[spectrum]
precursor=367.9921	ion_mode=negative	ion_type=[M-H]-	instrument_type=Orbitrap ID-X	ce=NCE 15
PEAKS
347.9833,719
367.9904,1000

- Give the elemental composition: C14H7Cl2F2N5O
- Present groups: aniline nitrogen, benzene ring, pyrimidine, aryl fluoride, aryl chloride
- Canonical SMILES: O=c1c(Cl)c(Cl)cnn1-c1cc(Nc2c(F)cccc2F)ncn1
